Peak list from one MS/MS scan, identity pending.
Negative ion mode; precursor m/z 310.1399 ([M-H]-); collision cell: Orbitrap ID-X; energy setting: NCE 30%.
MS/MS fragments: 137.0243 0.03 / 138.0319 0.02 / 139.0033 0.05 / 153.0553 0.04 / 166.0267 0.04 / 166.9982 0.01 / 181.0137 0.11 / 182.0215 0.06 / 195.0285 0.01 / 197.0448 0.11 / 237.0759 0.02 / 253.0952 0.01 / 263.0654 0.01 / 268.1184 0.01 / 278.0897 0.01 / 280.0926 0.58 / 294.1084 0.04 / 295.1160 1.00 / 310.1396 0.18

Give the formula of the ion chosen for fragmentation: C14H20N3O5-
Which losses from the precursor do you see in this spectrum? CH3 (a methyl radical) to 295.1160
Which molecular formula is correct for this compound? C14H21N3O5
Determine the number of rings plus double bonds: 6
Compound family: Benzene and substituted derivatives / Benzoic acids and derivatives
Compound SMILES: c1(C(=O)OCCCCN=C(N)N)cc(OC)c(O)c(OC)c1
Annotated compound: Leonurine
